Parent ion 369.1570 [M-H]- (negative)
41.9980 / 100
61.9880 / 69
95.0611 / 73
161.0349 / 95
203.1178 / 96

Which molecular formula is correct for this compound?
C19H22N4O4
Ion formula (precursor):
C19H21N4O4-
Note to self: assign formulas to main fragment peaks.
161.0349 C8H5N2O2-; 95.0611 C5H7N2-; 41.9980 CNO-
Deduced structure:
Cc1cc(C(=O)Nc2ccc(C(=O)N3CCC(C(=O)O)CC3)cc2)nn1C
Which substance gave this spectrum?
1-[4-(1,5-dimethyl-1H-pyrazole-3-amido)benzoyl]piperidine-4-carboxylic acid
MS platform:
Orbitrap ID-X
CE:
NCE 45%
